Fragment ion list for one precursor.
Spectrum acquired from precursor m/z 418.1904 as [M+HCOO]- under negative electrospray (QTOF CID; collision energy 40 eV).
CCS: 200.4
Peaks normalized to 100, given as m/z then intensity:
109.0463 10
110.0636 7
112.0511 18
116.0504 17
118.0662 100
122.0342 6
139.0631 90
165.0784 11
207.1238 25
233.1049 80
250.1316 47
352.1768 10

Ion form [M+HCOO]-; neutral M computed as 418.1904 - 44.9982 = 373.1922.
Mass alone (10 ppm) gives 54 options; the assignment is C19H24FN5O2, error +2.1 ppm, RDBE 10.
Can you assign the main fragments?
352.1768 C19H22N5O2-, loss of CH3FO2
233.1049 C11H13N4O2-, loss of C9H12FNO2
207.1238 C10H15N4O-, loss of C10H10FNO3
165.0784 C7H9N4O-, loss of C13H16FNO3
139.0631 C5H7N4O-, loss of C15H18FNO3
118.0662 C8H8N-, loss of C12H17FN4O4
116.0504 C8H6N-, loss of C12H19FN4O4
112.0511 C4H6N3O-, loss of C16H19FN2O3
109.0463 C7H6F-, loss of C13H19N5O4
Fragment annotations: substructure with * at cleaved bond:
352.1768 *c1ccccc1CCNC(=O)C1CCN(C(=O)C(C)n2cncn2)CC1
233.1049 *C(=O)C1CCN(C(=O)C(C)n2cncn2)CC1
207.1238 *C1CCN(C(=O)C(C)n2cncn2)CC1
139.0631 *N(*)C(=O)C(C)n1cncn1
Candidate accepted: c1(F)ccccc1CCNC(=O)C1CCN(C(=O)C(C)n2cncn2)CC1, C19H24FN5O2.
